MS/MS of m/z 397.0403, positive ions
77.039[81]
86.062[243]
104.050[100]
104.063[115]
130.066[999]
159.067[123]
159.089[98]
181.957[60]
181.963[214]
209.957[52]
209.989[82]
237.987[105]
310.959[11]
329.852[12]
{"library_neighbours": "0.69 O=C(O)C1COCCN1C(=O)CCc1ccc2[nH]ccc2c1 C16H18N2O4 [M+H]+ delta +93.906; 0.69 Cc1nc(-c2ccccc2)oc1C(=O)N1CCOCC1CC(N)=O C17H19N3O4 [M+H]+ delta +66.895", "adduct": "[M+H]+", "neutral_mass": "396.0321", "formula": "C16H17BrN2O5", "groups": "carboxylic acid; amide; lactam; benzene ring; morpholine; aryl bromide", "name": "4-[1-(2-bromophenyl)-2-oxopyrrolidine-3-carbonyl]morpholine-3-carboxylic acid", "smiles": "O=C(O)C1COCCN1C(=O)C1CCN(c2ccccc2Br)C1=O", "instrument": "Bruker timsTOF Pro 2", "collision_energy": "60 eV", "ccs": "178.3"}
